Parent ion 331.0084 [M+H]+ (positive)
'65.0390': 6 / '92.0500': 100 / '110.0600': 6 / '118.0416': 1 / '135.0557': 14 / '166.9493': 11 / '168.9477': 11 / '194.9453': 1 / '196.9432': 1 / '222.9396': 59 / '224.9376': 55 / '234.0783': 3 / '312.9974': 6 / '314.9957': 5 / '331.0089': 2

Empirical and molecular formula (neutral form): C15H11BrN2O2. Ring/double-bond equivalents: 11. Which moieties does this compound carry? amide, benzene ring, pyridine, furan, aryl bromide. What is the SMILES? Cc1cccc(NC(=O)c2cc3cccc(Br)c3o2)n1. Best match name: 7-bromo-N-(6-methylpyridin-2-yl)-1-benzofuran-2-carboxamide. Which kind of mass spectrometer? Bruker timsTOF Pro 2. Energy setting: 40 eV. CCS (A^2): 165.9.
